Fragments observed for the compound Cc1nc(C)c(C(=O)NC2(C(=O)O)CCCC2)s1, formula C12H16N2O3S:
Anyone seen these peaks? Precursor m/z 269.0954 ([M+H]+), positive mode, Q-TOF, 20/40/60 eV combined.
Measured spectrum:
# >30%
269.0967 [C12H17N2O3S+] 223.0910 [C11H15N2OS+]
# 5-30%
140.0173 [C6H6NOS+] 114.0381 [C5H8NS+] 84.0816 [C5H10N+] 157.0439 [C6H9N2OS+] 112.0222 [C5H6NS+]
# <5%
70.9961 73.0118
Collision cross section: 162.1
